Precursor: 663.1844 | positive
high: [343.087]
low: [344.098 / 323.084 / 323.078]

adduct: [2M+Na]+
formula: C16H14F2N2O3
instrument: Bruker timsTOF Pro 2
collision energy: stepped 20/40/60 eV
ccs: 232.5
